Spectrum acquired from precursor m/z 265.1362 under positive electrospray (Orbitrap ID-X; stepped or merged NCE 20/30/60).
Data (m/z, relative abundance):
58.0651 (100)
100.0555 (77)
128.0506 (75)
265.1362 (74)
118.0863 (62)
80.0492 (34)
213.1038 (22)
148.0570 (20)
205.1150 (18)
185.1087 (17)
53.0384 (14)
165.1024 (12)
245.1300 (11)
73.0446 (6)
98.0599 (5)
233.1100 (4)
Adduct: [M+H]+
Formula: C11H18F2N2O3
Smiles: CCC(NC(=O)C1CCNCC1(F)F)C(=O)OC
